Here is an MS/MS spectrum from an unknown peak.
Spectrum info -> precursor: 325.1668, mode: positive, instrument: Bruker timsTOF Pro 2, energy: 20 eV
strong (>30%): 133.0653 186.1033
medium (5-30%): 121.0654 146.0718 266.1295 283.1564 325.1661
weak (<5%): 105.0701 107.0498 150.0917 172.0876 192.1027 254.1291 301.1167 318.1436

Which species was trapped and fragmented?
[M+H]+
Elemental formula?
C18H20N4O2
What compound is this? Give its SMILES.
o1c(CNC(C)=O)ccc1C1CCCN1c1nc(C)ccc1C#N
Molecule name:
N-({5-[1-(3-cyano-6-methylpyridin-2-yl)pyrrolidin-2-yl]furan-2-yl}methyl)acetamide
